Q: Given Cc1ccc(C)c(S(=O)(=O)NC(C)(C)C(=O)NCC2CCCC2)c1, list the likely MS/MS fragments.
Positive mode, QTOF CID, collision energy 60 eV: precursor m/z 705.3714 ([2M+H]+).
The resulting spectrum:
Dominant, 30-100%:
105.069 125.042 140.145 153.032
Intermediate, 5-30%:
93.996
